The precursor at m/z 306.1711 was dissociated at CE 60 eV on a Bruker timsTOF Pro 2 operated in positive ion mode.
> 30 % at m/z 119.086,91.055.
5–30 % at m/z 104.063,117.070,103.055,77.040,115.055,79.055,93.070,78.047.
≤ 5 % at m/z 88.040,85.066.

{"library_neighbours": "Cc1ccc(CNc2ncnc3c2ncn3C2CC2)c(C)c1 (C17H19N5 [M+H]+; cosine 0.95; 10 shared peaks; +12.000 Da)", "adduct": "[M+H]+", "neutral_mass": "305.1627", "candidate_formulas": "C17H23NO4 (+3.7 ppm), C7H22ClF2N9 (-5.4 ppm), C12H24ClN5O2 (+6.5 ppm), C17H24ClN3 (-6.7 ppm), C12H23F4NO3 (+7.9 ppm); 19 CHNOPSFCl formulas within 10 ppm", "formula": "C17H23NO4", "precursor_ion": "C17H24NO4+", "smiles": "CCc1ccc(CC(=O)N(CC(=O)O)C2CCOCC2)cc1"}
